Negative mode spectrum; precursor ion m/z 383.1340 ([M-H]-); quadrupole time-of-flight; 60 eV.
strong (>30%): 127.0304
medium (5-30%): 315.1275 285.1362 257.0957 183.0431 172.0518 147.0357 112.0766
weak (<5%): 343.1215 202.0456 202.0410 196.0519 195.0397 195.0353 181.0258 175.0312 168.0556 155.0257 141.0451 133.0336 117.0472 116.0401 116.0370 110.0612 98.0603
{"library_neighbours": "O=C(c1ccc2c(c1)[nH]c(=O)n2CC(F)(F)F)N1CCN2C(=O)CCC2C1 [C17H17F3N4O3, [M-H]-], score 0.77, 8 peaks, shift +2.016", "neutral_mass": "384.1409", "formula": "C17H19F3N4O3", "precursor_ion": "C17H18F3N4O3-", "groups": "amide, benzene ring, pyrrolidine, imidazole, trifluoromethyl", "smiles": "CNC(=O)C1(C)CCN(C(=O)c2ccc3c(c2)[nH]c(=O)n3CC(F)(F)F)C1"}
